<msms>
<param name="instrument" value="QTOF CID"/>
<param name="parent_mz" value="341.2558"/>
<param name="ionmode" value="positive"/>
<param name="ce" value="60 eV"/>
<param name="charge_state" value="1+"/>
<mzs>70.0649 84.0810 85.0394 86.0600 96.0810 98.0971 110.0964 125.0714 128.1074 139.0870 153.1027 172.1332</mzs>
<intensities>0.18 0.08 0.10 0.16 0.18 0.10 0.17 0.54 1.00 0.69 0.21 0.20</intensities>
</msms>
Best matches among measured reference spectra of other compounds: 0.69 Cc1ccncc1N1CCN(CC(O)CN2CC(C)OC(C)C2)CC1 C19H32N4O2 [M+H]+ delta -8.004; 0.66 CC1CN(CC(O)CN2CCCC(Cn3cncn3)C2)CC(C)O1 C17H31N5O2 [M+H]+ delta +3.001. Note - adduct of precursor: [M+H]+. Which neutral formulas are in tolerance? C10H32N10OS (+1.2 ppm), C17H32N4O3 (+3.2 ppm), C12H33ClN8O (+5.7 ppm); 13 CHNOPSFCl formulas within 10 ppm. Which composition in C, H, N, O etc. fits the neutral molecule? C17H32N4O3. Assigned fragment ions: 172.1332 C9H18NO2+, 153.1027 C8H13N2O+, 139.0870 C7H11N2O+, 128.1074 C7H14NO+, 125.0714 C6H9N2O+, 110.0964 C7H12N+, 96.0810 C6H10N+, 70.0649 C4H8N+. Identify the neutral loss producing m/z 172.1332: C8H15N3O. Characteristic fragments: 84.0810 = tetrahydropyridinium (piperidine type). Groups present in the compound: alcohol, tertiary amine, urea, piperidine, morpholine. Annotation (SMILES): CC1CN(CC(O)CN2CCC(N3CCNC3=O)CC2)CC(C)O1.
